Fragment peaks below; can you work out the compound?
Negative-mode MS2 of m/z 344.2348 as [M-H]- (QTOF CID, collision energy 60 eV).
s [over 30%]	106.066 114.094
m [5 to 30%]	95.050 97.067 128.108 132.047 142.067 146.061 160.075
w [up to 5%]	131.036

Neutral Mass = 345.2416
Precursor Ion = C20H30N3O2-
Fragments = 114.094 C6H12NO-, 106.066 C7H8N-, 97.067 C6H9O-
Formula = C20H31N3O2
Rdbe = 7
Groups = amide, tertiary amine, benzene ring, piperazine
Smiles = C(C)(C)CCC(=O)N1CCN(CCC(=O)Nc2ccccc2C)CC1
